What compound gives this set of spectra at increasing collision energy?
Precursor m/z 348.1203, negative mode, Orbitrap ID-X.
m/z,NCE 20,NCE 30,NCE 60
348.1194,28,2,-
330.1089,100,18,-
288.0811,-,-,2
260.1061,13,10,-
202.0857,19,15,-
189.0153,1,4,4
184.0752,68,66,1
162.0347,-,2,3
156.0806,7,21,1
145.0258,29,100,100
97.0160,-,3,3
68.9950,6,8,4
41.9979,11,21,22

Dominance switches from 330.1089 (C19H15F3NO-) to 145.0258 (C7H4F3-) across the collision energy range.
Question: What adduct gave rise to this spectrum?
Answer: [M-H]-
Question: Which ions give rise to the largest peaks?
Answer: 330.1089 C19H15F3NO-; 260.1061 C18H14NO-; 184.0752 C12H10NO-; 156.0806 C11H10N-; 145.0258 C7H4F3-; 41.9979 CNO-
Question: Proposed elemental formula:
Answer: C19H18F3NO2
Question: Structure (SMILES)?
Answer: O=C(NCC1(O)CCc2ccccc2C1)c1ccccc1C(F)(F)F
